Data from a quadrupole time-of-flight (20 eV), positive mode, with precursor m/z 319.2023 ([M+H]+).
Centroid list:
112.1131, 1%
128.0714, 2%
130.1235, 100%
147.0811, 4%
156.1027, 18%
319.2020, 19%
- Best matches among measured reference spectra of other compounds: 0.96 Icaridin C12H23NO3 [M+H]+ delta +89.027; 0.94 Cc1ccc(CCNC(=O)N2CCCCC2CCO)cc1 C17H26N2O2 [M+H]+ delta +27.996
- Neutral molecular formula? C18H26N2O3
- If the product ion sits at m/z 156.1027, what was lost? C10H13NO
- Functional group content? alcohol, urea, benzene ring, piperidine
- SMILES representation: O=C(NCc1cccc2c1CCOC2)N1CCCCC1CCO
